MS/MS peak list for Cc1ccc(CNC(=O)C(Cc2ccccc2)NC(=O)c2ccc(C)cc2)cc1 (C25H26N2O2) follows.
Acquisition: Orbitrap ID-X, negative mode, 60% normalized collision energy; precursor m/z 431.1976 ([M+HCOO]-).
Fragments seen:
MZ=41.9979, RelativeIntensity=100
MZ=44.9976, RelativeIntensity=94
MZ=134.0600, RelativeIntensity=45
MZ=61.9876, RelativeIntensity=26
MZ=131.0491, RelativeIntensity=15
MZ=118.0652, RelativeIntensity=6
MZ=116.0497, RelativeIntensity=5
MZ=250.1216, RelativeIntensity=3
